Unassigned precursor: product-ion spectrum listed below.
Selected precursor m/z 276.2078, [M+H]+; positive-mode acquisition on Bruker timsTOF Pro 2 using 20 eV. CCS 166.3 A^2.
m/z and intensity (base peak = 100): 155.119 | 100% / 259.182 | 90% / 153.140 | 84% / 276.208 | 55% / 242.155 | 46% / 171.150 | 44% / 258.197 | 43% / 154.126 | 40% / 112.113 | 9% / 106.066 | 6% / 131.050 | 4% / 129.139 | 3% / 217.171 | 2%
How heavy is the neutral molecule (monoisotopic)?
275.1998
Precursor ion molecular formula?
C16H26N3O+
For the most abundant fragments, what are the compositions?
259.182 C16H23N2O+; 155.119 C8H15N2O+; 153.140 C9H17N2+
Which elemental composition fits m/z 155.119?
C8H15N2O+
Observed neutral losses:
H3N (ammonia) to 259.182
Chemical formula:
C16H25N3O
Total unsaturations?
6
Detected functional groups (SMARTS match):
amide; primary amine; benzene ring; piperidine
Proposed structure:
CC1CCCN(C(=O)CC(N)c2ccccc2)C1CN
